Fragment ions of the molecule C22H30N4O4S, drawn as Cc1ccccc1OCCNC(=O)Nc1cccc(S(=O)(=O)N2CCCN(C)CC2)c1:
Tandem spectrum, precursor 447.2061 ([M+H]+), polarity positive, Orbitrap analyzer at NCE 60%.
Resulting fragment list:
58.065 757 C3H8N+
69.057 346 C4H7N+
70.065 999 C4H8N+
72.081 680 C4H10N+
82.065 502 C5H8N+
83.073 520 C5H9N+
84.081 424 C5H10N+
113.108 360 C6H13N2+
